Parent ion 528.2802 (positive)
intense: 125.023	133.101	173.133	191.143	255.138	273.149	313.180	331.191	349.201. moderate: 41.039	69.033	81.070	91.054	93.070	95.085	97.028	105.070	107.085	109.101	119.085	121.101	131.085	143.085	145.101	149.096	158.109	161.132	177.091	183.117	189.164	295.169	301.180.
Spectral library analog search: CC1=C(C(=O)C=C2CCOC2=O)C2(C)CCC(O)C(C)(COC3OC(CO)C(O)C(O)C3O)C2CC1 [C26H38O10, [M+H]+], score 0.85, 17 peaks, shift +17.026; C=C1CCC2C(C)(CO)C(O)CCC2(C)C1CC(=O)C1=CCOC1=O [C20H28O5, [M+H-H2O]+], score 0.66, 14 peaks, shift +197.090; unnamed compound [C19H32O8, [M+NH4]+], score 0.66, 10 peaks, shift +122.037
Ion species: [M+NH4]+
Suggest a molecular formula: C26H38O10
Unsaturation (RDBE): 8
Assign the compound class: Prenol lipids / Terpene glycosides
Give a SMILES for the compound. C=C1CCC2C(C)(CO)C(OC3OC(CO)C(O)C(O)C3O)CCC2(C)C1C(=O)CC1=CCOC1=O
Which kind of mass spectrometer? Orbitrap ID-X, MSn scans merged into one pseudo-MS2
Energy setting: stepped or merged NCE 15/20/40/60
